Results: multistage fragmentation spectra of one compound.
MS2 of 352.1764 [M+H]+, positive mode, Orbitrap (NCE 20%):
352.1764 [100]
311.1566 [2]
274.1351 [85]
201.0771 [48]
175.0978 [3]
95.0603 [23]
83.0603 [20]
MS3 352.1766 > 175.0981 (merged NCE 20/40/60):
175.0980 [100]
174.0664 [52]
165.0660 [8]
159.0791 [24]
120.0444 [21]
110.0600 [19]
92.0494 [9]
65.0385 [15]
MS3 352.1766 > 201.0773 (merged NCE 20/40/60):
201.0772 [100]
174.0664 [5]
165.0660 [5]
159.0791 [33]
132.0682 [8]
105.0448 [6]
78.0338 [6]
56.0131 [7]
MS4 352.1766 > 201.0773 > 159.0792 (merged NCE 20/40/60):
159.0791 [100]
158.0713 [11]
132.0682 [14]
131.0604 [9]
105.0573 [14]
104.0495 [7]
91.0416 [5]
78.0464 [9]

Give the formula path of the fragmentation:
C19H22N5O2+ -(C10H11NO2)-> C9H11N4+
C19H22N5O2+ -(C9H13NO)-> C10H9N4O+ -(CNO)-> C9H9N3+
1. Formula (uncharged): C19H21N5O2
2. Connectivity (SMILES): n1cc(CNC(=O)NCCc2cccc(OC)c2)ccc1-n1ccnc1
